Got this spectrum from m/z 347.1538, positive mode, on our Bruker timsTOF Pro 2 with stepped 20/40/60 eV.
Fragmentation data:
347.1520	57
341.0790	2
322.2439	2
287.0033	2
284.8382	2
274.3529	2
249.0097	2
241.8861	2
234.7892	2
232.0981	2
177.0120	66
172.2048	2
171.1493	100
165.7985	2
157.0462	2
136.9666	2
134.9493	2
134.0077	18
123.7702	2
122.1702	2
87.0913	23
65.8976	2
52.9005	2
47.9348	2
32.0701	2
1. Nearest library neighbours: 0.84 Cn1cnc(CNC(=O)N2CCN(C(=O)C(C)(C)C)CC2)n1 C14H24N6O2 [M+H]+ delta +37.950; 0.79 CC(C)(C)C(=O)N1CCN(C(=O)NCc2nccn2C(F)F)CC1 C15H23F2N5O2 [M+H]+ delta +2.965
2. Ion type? [M+H]+
3. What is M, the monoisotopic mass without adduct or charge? 346.1463
4. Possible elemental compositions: C17H22N4O2S (+0.5 ppm), C13H25ClF2N2O4 (-1.6 ppm), C13H24F2O8 (+7.5 ppm); 68 CHNOPSFCl formulas within 10 ppm
5. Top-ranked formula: C17H22N4O2S
6. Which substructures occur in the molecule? amide, tertiary amine, piperazine, thiophene, pyrazole
7. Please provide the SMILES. C1CN(C2CCOCC2)CCN1C(=O)c1c[nH]nc1-c1ccsc1
